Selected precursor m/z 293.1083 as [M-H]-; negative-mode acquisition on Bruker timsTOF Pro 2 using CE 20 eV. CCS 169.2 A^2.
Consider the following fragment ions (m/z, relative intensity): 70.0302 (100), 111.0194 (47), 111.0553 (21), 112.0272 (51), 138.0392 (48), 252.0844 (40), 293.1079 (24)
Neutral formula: C13H18N4O2S
What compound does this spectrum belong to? 3-(3,5-dimethyl-1,2-oxazol-4-yl)-1-[2-(1,3-thiazol-2-yl)butan-2-yl]urea
Give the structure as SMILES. CCC(C)(NC(=O)Nc1c(C)noc1C)c1nccs1
